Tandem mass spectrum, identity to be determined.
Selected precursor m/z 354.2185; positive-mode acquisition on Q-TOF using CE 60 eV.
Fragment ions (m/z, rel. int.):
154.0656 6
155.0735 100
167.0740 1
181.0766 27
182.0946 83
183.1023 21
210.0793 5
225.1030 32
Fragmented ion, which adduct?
[M+H]+
What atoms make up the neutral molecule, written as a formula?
C21H27N3O2
Elucidated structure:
COC1CCN(C(=O)NC(C)c2ccc(-c3ccncc3)cc2)C(C)C1
